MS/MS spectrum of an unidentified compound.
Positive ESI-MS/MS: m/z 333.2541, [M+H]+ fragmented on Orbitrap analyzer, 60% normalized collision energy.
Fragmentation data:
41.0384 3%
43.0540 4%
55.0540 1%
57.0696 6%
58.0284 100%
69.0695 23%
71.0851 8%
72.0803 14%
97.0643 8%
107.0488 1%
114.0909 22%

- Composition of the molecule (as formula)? C20H32N2O2
- Detected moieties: amide; secondary amine; benzene ring
- 2D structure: CC(C)(C)NC(=O)COc1ccc(CNC2CCCCCC2)cc1
